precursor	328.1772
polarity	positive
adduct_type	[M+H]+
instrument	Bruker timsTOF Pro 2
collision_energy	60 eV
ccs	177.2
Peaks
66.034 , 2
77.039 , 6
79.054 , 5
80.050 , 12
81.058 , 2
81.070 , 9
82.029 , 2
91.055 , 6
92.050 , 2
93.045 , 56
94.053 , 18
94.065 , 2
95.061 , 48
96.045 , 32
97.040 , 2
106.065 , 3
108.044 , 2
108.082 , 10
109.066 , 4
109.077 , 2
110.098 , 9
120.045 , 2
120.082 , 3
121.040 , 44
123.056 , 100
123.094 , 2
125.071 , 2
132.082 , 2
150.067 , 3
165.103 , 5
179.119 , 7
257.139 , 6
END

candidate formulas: C9H23ClFN9O (+0.3 ppm), C17H21N5O2 (+1.2 ppm), C13H26FNO7 (+1.8 ppm), C9H26ClN9S (-6.5 ppm), C12H19F2N9 (-9.9 ppm); 30 CHNOPSFCl formulas within 10 ppm
formula: C17H21N5O2
precursor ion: C17H22N5O2+
fragments: 123.056 C6H7N2O+, 121.040 C6H5N2O+, 95.061 C5H7N2+, 94.053 C5H6N2+, 93.045 C5H5N2+
groups: amide; pyrrolidine
smiles: CCc1nnc(C23CCCC2CN(C(=O)c2ccnnc2C)C3)o1
